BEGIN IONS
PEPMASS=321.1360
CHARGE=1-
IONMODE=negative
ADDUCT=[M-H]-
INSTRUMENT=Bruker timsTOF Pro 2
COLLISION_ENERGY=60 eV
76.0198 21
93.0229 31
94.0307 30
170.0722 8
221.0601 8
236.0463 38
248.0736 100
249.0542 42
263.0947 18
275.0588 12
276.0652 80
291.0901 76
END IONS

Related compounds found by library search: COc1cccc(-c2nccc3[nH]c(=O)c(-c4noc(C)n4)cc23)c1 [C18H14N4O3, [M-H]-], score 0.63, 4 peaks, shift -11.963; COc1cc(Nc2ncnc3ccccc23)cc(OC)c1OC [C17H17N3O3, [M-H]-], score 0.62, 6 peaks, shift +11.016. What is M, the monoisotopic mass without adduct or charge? 322.1430. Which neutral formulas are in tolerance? C18H18N4O2 (+0.9 ppm), C15H19FN4O3 (-2.6 ppm), C10H23ClN8S (-6.9 ppm), C11H23N4O5P (+8.3 ppm); 40 CHNOPSFCl formulas within 10 ppm. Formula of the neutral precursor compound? C18H18N4O2. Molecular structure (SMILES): CCOc1ccc(C(=O)Nc2cccc(-c3nccn3C)c2)cn1. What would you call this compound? 6-ethoxy-N-[3-(1-methyl-1H-imidazol-2-yl)phenyl]pyridine-3-carboxamide.
